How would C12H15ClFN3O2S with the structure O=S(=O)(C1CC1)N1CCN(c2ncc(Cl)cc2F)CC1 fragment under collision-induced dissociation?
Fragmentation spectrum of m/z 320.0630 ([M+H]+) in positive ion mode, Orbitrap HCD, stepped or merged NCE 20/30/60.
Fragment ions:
# Strong, above 30% of base peak
68.049 [C4H6N+] 69.057 [C4H7N+] 147.012 [C5H5ClFN2+] 320.063 [C12H16ClFN3O2S+]
# Medium, 5-30%
171.012 [C7H5ClFN2+] 172.020 173.028 [C7H7ClFN2+] 174.036 200.039 [C8H8ClFN3+] 215.062
# Weak, below 5%
132.001 [C5H4ClFN+] 159.012 [C6H5ClFN2+]
